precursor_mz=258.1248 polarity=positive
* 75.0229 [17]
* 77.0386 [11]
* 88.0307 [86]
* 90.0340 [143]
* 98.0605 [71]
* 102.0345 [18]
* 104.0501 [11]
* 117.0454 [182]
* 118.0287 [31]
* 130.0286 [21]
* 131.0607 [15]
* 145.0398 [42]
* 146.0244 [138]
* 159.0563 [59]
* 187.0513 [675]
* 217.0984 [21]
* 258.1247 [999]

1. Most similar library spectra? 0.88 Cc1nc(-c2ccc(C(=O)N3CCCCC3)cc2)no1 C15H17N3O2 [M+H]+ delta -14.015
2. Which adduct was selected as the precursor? [M+H]+
3. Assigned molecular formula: C14H15N3O2
4. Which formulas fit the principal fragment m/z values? 187.0513 C10H7N2O2+, 117.0454 C7H5N2+, 98.0605 C5H8NO+, 90.0340 C6H4N+, 88.0307 C7H4+
5. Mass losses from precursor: C4H9N (pyrrolidine) to 187.0513
6. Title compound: 5-methyl-3-[4-(pyrrolidine-1-carbonyl)phenyl]-1,2,4-oxadiazole
7. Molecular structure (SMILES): n1oc(C)nc1-c1ccc(C(=O)N2CCCC2)cc1
8. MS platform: Bruker timsTOF Pro 2
9. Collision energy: 20/40/60 eV combined
10. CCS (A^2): 160.8
